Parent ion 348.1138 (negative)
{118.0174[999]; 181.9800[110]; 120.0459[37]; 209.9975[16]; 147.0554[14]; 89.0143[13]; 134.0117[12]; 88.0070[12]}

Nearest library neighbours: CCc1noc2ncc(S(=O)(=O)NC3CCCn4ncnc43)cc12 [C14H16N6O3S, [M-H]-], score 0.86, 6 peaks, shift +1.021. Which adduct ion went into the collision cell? [M-H]-. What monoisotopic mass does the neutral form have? 349.1209. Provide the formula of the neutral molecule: C15H19N5O3S. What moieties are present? sulfonamide, pyridine, pyrazole. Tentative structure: CCc1noc2ncc(S(=O)(=O)NCC(C)Cn3cccn3)cc12. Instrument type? Bruker timsTOF Pro 2. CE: 60 eV. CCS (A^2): 184.2.
